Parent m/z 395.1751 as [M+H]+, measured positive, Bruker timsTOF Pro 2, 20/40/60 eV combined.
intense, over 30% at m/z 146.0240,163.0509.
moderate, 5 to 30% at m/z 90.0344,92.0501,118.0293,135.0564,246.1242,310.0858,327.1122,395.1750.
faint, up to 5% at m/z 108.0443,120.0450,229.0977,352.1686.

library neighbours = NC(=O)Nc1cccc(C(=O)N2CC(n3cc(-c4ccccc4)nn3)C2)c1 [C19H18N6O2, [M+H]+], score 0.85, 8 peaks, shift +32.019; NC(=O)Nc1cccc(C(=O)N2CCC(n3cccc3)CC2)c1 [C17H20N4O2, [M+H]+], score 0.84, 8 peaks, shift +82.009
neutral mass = 394.1675
candidate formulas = C18H26N4O4S (+0.9 ppm), C24H27O3P (-5.0 ppm), C13H24ClFN8O3 (+8.7 ppm); 111 CHNOPSFCl formulas within 10 ppm
formula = C18H26N4O4S
smiles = NC(=O)Nc1cccc(C(=O)N2CCCC(S(=O)(=O)NC3CCCC3)C2)c1
